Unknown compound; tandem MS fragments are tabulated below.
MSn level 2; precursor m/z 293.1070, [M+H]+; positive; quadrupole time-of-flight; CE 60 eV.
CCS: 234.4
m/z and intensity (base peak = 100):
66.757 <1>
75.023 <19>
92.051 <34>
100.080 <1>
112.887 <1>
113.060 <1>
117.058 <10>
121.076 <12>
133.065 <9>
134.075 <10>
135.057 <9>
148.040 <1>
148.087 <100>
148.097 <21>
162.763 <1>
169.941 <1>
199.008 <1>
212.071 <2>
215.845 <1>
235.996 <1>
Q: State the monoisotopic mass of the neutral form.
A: 292.0994
Q: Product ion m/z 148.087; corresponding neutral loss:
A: C5H7NO2S
Q: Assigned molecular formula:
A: C13H16N4O2S
Q: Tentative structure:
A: CN1CCN(S(=O)(=O)CC2(C#N)CC2)c2cnccc21
Q: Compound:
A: 1-[({1-methyl-1H,2H,3H,4H-pyrido[3,4-b]pyrazin-4-yl}sulfonyl)methyl]cyclopropane-1-carbonitrile
